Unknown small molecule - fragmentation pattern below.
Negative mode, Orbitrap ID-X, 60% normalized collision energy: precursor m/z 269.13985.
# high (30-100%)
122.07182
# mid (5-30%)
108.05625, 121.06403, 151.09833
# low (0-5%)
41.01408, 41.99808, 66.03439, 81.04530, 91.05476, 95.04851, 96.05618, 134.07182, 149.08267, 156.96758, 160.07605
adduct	[M-H]-
neutral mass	270.1481
fragments	151.09833 C7H11N4-; 122.07182 C6H8N3-; 121.06403 C6H7N3-; 108.05625 C5H6N3-; 41.99808 CNO-
formula	C15H18N4O
rdbe	9
smiles	c1(C(=O)N2CCC(c3n[nH]c(C)n3)C2)ccccc1C
